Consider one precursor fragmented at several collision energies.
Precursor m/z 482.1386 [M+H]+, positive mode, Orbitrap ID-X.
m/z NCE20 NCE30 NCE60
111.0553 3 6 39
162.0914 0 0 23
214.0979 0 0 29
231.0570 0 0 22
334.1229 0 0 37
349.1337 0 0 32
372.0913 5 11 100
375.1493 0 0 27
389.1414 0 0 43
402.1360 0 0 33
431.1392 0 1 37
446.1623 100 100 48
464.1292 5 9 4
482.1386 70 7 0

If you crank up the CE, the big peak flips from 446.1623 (C24H21FN5O3+) to 372.0913 (C19H16ClFN3O2+).
1. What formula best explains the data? C24H21ClFN5O3
2. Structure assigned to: nedisertib
3. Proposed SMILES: COc1ccc(C(O)c2cc(-c3ncnc4cc(N5CCOCC5)ccc34)c(F)cc2Cl)nn1
